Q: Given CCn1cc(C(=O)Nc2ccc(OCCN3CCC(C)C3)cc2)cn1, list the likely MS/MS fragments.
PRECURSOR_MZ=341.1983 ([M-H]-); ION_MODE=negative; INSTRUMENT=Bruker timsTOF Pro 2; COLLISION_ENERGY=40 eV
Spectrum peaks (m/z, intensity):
{"ions": [[107.038, 810], [134.024, 126, "C7H4NO2-"], [214.062, 504, "C11H8N3O2-"], [228.078, 317, "C12H10N3O2-"], [229.087, 999, "C12H11N3O2-"], [230.099, 28]]}
Collision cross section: 203.9
